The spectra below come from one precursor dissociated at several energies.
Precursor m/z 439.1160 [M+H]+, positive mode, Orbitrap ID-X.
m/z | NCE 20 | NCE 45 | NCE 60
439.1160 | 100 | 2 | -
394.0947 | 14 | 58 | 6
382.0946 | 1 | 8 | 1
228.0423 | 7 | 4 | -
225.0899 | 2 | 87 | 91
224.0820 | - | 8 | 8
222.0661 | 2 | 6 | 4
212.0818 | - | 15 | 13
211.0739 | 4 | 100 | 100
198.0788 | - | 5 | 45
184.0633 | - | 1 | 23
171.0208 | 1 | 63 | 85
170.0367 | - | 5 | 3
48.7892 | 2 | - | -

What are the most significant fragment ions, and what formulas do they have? 394.0947 C21H17ClN3O3+; 212.0818 C12H10N3O+; 171.0208 C8H8ClO2+
Composition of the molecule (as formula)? C22H19ClN4O4
Structure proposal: COc1cc(CNc2cccc(-c3nc4ncccc4o3)c2)cc(Cl)c1OCC(N)=O
